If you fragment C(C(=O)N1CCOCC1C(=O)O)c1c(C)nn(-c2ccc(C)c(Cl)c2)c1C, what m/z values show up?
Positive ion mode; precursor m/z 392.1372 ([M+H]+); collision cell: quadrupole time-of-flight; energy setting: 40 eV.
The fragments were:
86.060 = 0.023 C4H8NO+ | 192.058 = 0.031 | 233.084 = 1.000 C13H14ClN2+ | 261.079 = 0.108 C14H14ClN2O+ | 279.090 = 0.777 | 348.145 = 0.031 C18H23ClN3O2+ | 392.137 = 0.144 C19H23ClN3O4+
Collision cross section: 198.2
